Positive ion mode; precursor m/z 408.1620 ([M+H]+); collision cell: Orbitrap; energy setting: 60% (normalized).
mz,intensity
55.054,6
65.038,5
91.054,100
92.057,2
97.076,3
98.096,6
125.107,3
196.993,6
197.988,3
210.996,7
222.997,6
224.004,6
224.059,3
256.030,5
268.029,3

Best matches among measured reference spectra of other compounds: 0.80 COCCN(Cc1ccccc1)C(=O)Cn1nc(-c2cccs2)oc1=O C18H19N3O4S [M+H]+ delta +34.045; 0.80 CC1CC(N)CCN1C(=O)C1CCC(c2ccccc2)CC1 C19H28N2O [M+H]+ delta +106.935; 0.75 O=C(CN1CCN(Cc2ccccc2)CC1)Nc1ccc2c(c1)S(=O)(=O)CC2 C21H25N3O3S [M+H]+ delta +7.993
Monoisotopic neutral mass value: 407.1547
MolecularFormula: C19H26ClN5OS
For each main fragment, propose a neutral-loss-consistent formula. 256.030 C10H11ClN3OS+, 224.004 C9H7ClN3S+, 98.096 C6H12N+, 97.076 C5H9N2+, 91.054 C7H7+, 65.038 C5H5+, 55.054 C4H7+
